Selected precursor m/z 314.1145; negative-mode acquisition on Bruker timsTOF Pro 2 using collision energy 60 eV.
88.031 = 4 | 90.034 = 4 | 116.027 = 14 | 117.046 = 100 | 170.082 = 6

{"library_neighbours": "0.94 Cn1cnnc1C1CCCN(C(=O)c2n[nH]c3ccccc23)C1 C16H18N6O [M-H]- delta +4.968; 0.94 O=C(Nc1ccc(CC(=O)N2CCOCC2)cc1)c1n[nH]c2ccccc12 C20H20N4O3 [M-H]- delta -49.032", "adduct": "[M-H]-", "neutral_mass": "315.1219", "candidate_formulas": "C16H17N3O4 (-0.4 ppm), C9H22N3O7P (+7.1 ppm), C12H27ClNO2PS (+9.2 ppm), C12H23ClFNO5 (-9.8 ppm); 44 CHNOPSFCl formulas within 10 ppm", "formula": "C16H17N3O4", "fragments": "170.082 C8H12NO3-, 117.046 C7H5N2-, 88.031 C7H4-", "groups": "carboxylic acid; amide; benzene ring; pyrrolidine; pyrazole", "smiles": "C1N(C(=O)c2n[nH]c3ccccc23)CC2COCCC12C(=O)O"}
